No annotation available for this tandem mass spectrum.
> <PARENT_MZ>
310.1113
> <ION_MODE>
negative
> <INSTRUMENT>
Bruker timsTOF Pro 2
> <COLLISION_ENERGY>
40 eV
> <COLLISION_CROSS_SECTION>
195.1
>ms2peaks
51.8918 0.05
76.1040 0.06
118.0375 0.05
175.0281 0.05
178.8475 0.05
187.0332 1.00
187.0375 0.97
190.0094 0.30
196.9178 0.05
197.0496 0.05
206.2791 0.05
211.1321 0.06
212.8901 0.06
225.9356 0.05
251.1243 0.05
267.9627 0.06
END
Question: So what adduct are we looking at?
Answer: [M-H]-
Question: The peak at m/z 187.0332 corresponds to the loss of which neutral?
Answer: C6H9N3
Question: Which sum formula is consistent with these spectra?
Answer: C13H15F2N5O2
Question: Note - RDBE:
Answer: 8
Question: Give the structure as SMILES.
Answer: CC(C)c1nnc(CNC(=O)c2ccnc(OC(F)F)c2)[nH]1
